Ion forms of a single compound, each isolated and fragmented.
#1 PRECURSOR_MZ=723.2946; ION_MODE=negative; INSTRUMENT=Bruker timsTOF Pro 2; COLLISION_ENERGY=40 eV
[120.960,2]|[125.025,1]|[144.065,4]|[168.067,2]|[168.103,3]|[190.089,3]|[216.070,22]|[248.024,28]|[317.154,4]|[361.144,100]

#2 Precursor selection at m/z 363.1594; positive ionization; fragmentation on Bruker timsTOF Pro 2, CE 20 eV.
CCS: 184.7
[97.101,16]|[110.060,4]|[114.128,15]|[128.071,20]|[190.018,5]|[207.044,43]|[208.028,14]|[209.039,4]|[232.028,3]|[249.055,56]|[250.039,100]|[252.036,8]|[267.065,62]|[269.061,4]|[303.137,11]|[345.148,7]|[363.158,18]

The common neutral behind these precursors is 362.1509 from 723.2946 as [2M-H]-; 362.1521 from 363.1594 as [M+H]+.
So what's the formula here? C15H26N2O6S
Peak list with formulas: from the [2M-H]- precursor, 361.144 C15H25N2O6S-; 317.154 C14H25N2O4S-; 248.024 C8H10NO6S-; 216.070 C9H14NO3S-; 144.065 C6H10NO3-
Report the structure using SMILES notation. CC1CCC(NS(=O)(=O)CC(=O)N2CCOC(CC(=O)O)C2)CC1
